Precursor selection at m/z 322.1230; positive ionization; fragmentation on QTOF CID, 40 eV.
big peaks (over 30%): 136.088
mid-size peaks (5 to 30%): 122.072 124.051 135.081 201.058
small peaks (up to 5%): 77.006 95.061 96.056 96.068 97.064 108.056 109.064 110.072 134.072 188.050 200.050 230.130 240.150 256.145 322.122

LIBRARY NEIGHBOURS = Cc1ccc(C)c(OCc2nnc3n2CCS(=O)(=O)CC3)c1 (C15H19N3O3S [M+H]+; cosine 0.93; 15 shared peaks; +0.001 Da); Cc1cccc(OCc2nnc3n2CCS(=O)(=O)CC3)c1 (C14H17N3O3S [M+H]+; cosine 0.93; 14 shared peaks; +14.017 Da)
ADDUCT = [M+H]+
NEUTRAL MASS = 321.1147
CANDIDATE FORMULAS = C15H16F5NO (+1.6 ppm), C14H24ClNO3S (-2.5 ppm), C15H19N3O3S (+3.1 ppm), C18H15F4N (+5.2 ppm), C12H17F2N3O5 (+6.5 ppm); 52 CHNOPSFCl formulas within 10 ppm
FORMULA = C15H19N3O3S
FRAGMENTS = 136.088 C7H10N3+, 124.051 C5H6N3O+, 122.072 C6H8N3+
SMILES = Cc1ccc(OCc2nnc3n2CCS(=O)(=O)CC3)cc1C
